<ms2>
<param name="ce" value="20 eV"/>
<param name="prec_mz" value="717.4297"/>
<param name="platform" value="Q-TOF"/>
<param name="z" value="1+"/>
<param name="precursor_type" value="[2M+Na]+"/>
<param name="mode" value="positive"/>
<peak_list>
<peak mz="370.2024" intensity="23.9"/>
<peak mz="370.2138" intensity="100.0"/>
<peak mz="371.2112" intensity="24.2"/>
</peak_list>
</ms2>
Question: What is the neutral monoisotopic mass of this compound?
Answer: 347.2209
Question: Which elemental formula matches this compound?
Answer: C19H29N3O3
Question: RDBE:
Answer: 7
